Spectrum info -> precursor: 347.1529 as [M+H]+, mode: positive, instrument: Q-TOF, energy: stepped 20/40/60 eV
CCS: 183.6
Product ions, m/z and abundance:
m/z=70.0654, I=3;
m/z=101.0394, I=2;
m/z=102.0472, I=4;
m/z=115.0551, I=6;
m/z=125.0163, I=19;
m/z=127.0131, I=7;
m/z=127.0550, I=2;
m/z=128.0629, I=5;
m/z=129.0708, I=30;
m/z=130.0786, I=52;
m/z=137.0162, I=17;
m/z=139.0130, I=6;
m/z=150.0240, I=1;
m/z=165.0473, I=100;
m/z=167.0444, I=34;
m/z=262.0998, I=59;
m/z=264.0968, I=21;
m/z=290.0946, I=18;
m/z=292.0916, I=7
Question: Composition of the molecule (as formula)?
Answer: C19H23ClN2O2
Question: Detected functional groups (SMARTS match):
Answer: amide, benzene ring, pyrrolidine, aryl chloride
Question: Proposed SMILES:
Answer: O=C(NC1CC1)C1CCCN1C(=O)C1(c2cccc(Cl)c2)CCC1
